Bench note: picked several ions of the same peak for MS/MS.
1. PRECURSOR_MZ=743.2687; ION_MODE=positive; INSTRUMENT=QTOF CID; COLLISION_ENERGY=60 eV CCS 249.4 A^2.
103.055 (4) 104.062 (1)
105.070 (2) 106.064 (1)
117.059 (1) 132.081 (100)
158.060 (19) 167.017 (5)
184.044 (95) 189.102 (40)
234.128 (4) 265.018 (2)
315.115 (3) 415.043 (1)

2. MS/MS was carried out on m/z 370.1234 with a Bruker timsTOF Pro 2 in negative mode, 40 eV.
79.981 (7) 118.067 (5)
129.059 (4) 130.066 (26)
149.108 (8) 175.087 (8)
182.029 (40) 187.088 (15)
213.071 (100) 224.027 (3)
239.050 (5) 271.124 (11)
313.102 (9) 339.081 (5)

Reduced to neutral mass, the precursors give 371.1307 from 743.2687 as [2M+H]+, 371.1307 from 370.1234 as [M-H]-.
Best-fit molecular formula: C19H21N3O3S. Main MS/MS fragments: from the [M-H]- precursor, 271.124 C19H15N2-, 213.071 C9H13N2O2S-, 187.088 C11H11N2O-, 182.029 C8H8NO2S-, 130.066 C9H8N-. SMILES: Cc1ccc2cc(C(=O)N(C)C(C)c3cccc(S(N)(=O)=O)c3)[nH]c2c1.
